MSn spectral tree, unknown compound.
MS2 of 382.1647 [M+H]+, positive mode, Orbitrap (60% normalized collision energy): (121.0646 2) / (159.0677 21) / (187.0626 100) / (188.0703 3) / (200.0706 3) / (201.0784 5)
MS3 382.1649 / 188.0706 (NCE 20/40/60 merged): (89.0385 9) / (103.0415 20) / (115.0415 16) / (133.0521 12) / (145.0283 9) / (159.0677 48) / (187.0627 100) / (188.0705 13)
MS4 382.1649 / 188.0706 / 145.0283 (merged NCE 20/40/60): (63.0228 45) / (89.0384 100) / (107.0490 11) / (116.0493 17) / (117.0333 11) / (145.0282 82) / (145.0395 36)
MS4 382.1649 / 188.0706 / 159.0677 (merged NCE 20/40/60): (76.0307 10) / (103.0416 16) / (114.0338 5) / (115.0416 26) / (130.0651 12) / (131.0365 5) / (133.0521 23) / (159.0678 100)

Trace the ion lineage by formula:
C22H24NO5+, minus C11H14O3 gives C11H10NO2+, minus C2H5N gives C9H5O2+
C22H24NO5+, minus C11H14O3 gives C11H10NO2+, minus CHO gives C10H9NO+
Elemental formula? C22H23NO5. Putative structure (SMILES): CCOCCn1ccc2c(OCC(=O)c3ccc(OC)cc3)cccc2c1=O.
